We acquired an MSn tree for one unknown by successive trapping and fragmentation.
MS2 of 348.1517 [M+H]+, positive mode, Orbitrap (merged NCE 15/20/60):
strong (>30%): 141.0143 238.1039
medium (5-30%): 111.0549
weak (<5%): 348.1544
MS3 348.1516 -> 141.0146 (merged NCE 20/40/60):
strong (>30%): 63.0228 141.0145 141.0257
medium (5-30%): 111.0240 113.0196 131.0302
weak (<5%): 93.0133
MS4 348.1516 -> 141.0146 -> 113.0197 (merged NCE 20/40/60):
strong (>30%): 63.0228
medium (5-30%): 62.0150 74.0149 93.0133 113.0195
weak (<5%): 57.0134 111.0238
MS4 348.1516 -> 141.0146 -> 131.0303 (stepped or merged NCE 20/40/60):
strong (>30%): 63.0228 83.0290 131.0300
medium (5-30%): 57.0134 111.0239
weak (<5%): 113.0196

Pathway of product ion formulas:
C18H20F2N3O2+ -(C11H17N3O)-> C7H3F2O+ -(CO)-> C6H3F2+
What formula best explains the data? C18H19F2N3O2
Predicted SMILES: O(CC1CCN(C(=O)c2ccc(F)cc2F)CC1)c1ccc(C)nn1
